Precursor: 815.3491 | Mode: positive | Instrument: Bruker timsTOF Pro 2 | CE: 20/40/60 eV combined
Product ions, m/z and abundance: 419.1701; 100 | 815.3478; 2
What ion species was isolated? [2M+Na]+. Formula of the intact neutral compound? C21H24N4O4.
